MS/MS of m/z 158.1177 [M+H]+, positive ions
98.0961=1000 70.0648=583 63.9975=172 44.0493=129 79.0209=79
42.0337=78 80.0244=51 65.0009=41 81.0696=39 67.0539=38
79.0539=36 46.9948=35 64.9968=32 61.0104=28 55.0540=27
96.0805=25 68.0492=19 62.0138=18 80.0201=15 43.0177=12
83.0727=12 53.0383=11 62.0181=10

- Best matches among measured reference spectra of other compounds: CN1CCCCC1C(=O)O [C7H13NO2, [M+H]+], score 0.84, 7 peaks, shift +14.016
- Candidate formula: C8H15NO2
- Annotate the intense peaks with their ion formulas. 98.0961 C6H12N+; 81.0696 C6H9+; 70.0648 C4H8N+; 44.0493 C2H6N+; 42.0337 C2H4N+
- Write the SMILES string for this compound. CN1CCCCC1CC(=O)O
- Which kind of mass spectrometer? Orbitrap ID-X
- Collision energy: NCE 60%
